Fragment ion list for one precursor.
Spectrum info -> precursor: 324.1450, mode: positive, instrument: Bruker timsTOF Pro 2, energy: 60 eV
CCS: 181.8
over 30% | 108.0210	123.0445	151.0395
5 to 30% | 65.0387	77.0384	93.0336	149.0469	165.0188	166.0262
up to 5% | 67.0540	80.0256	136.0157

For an [M+H]+ ion, the uncharged species has mass 324.1450 - 1.0073 = 323.1377 Da.
Mass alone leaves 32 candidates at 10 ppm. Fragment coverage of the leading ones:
C16H21NO6 +2.6 ppm, 87%
C14H18FN5O3 -5.1 ppm, 90%
C15H22N3O3P -6.7 ppm, 84%
Equal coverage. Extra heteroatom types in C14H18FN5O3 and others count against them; C16H21NO6 stands (+2.6 ppm, RDBE 7).
Key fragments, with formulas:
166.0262 C8H6O4+, loss of C8H16NO2
165.0188 C8H5O4+, loss of C8H17NO2
151.0395 C8H7O3+, loss of C8H15NO3
149.0469 C8H7NO2+, loss of C8H15O4
123.0445 C7H7O2+, loss of C9H15NO4
93.0336 C6H5O+, loss of C10H17NO5
77.0384 C6H5+, loss of C10H17NO6; phenyl
67.0540 C5H7+, loss of C11H15NO6
65.0387 C5H5+, loss of C11H17NO6
Observed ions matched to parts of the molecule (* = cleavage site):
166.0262 *OC(=O)c1ccc(O*)c(OC)c1
165.0188 *OC(=O)c1ccc(O*)c(OC)c1
123.0445 *Oc1ccc(*)cc1OC
Spectrum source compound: CNC(=O)COc1ccc(C(=O)OCC2(C)COC2)cc1OC, C16H21NO6.
